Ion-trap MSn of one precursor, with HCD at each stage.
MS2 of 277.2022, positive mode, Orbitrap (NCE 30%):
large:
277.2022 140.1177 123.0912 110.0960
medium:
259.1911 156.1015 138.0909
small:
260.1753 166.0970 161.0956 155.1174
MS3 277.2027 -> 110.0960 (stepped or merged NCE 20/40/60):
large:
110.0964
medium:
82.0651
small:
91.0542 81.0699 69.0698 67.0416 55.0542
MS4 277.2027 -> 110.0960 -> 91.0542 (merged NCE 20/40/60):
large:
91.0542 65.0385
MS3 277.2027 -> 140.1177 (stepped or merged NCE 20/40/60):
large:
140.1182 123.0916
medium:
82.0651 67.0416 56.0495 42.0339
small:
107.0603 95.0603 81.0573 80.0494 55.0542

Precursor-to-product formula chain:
C15H25N4O+ -(C8H13N3O)-> C7H12N+ -(H5N)-> C7H7+
C15H25N4O+ -(C8H11NO)-> C7H14N3+
Adduct:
[M+H]+
Formula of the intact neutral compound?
C15H24N4O
Structure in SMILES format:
Cc1cc(CCNC(=O)C23CCCC2NCC3)nn1C
